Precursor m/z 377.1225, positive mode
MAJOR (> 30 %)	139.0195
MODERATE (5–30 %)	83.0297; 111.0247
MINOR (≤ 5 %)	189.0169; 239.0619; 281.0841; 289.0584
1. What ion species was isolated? [M+H]+
2. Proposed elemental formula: C18H15F3N4O2
3. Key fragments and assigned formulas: 189.0169 C8H4F3O2+, 139.0195 C7H4FO2+, 83.0297 C5H4F+
4. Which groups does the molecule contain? amide, benzene ring, aryl fluoride
5. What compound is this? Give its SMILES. CCc1n[nH]c(-c2ccccc2NC(=O)c2ccc(OC(F)F)c(F)c2)n1
6. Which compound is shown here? 4-(difluoromethoxy)-N-[2-(3-ethyl-1H-1,2,4-triazol-5-yl)phenyl]-3-fluorobenzamide
7. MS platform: Bruker timsTOF Pro 2
8. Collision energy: 60 eV
9. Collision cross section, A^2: 187.6
